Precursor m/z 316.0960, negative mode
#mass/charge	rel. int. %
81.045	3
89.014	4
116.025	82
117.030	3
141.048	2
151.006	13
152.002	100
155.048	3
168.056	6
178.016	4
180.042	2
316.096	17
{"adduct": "[M-H]-", "neutral_mass": "317.1043", "formula": "C15H16ClN5O", "groups": "nitrile, pyridine, pyrazole, aryl chloride", "smiles": "Cn1cc(C2OCCCC2Nc2ncc(C#N)cc2Cl)cn1", "instrument": "Bruker timsTOF Pro 2", "collision_energy": "40 eV", "ccs": "174.7"}
